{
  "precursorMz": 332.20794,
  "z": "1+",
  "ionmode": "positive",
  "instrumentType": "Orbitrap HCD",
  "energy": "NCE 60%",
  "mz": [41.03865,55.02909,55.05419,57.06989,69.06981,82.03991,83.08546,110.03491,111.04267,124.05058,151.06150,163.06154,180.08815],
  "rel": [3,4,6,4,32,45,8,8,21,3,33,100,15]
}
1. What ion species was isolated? [M+H]+
2. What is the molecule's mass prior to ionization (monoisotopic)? 331.2008
3. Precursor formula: C17H26N5O2+
4. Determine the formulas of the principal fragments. 180.08815 C7H10N5O+; 163.06154 C7H7N4O+; 151.06150 C6H7N4O+; 83.08546 C6H11+; 69.06981 C5H9+; 57.06989 C4H9+; 55.05419 C4H7+
5. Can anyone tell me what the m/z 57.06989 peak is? C4H9+
6. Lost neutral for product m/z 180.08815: C10H16O
7. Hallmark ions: 57.06989 = butyl cation
8. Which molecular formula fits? C17H25N5O2
9. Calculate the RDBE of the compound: 8
10. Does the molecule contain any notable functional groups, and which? amide
11. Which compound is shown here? (1r,4r)-N-(2-{8-oxo-7H,8H-[1,2,4]triazolo[4,3-a]pyrazin-3-yl}ethyl)-4-(propan-2-yl)cyclohexane-1-carboxamide
12. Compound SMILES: CC(C)C1CCC(C(=O)NCCc2nnc3c(=O)[nH]ccn23)CC1
